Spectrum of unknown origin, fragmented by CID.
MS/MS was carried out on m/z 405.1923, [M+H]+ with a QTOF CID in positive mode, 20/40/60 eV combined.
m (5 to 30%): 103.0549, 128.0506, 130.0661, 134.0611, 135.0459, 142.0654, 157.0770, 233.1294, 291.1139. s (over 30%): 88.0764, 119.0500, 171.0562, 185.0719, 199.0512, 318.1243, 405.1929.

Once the [M+H]+ adduct is accounted for, M = 405.1923 - 1.0073 = 404.1850 Da.
Tolerance 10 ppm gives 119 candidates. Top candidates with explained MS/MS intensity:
C23H24N4O3 +0.5 ppm, 100%
C18H25ClN8O +2.6 ppm, 100%
C17H25N8O2P +3.0 ppm, 100%
Tied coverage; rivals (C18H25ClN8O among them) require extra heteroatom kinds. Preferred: C23H24N4O3, +0.5 ppm, RDBE 14.
Taking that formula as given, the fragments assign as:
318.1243 C19H16N3O2+, loss of morpholine (C4H9NO)
291.1139 C18H15N2O2+, loss of C5H10N2O
199.0512 C11H7N2O2+, loss of C12H18N2O
185.0719 C11H9N2O+, loss of C12H16N2O2
171.0562 C10H7N2O+, loss of C13H18N2O2
157.0770 C10H9N2+, loss of C13H16N2O3
130.0661 C9H8N+, loss of C14H17N3O3
103.0549 C8H7+, loss of C15H18N4O3
88.0764 C4H10NO+, loss of C19H15N3O2
Fragment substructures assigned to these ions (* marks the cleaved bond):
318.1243 *C(CNc1oc(-c2ccc(OC)cc2)nc1C#N)c1ccccc1
291.1139 *c1nc(-c2ccc(OC)cc2)oc1NCC(*)c1ccccc1
199.0512 *c1oc(-c2ccc(OC)cc2)nc1C#N
171.0562 *c1ccc(-c2nc(C#N)c(*)o2)cc1
Formula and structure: C23H24N4O3; COc1ccc(-c2nc(C#N)c(NCC(c3ccccc3)N3CCOCC3)o2)cc1
